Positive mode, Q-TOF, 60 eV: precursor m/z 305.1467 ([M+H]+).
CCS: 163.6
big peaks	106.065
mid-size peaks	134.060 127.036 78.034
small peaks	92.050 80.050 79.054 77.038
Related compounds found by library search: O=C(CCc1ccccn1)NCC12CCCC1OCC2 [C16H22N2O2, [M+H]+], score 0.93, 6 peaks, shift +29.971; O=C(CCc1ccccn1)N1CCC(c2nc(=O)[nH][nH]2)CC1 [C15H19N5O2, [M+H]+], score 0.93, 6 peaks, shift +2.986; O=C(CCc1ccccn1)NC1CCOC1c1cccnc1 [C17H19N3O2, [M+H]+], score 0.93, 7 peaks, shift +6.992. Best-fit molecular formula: C17H18F2N2O. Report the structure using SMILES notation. CC(CNC(=O)CCc1ccccn1)c1ccc(F)c(F)c1.
